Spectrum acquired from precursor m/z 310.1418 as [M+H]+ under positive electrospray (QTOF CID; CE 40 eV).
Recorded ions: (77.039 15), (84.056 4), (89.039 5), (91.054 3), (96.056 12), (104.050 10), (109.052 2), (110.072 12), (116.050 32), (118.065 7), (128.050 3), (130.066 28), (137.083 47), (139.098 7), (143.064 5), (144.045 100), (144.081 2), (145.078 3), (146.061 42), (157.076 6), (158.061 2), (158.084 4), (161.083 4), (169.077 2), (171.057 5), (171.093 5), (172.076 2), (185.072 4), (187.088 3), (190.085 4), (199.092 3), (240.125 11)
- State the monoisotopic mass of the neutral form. 309.1338
- Mass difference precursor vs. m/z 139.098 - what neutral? C9H5N3O
- Structurally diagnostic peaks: 77.039 = phenyl
- Proposed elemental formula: C15H15N7O
- Structural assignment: Cc1nnc2n1CCN(C(=O)c1cn(-c3ccccc3)nn1)C2
